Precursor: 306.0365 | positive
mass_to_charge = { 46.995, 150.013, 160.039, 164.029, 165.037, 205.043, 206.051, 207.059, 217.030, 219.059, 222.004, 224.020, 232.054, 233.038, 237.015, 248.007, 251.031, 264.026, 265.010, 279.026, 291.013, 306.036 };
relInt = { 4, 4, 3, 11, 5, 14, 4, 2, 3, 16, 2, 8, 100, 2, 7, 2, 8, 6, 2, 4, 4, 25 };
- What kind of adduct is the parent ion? [M+H]+
- Give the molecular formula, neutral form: C13H11N3O2S2
- Output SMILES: COc1ccc(-c2csc(N3C(=O)CNC3=S)n2)cc1
- Structure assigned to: 3-[4-(4-methoxyphenyl)-1,3-thiazol-2-yl]-2-thioxoimidazolidin-4-one
- Instrument: Orbitrap ID-X
- CE: 45% (normalized)
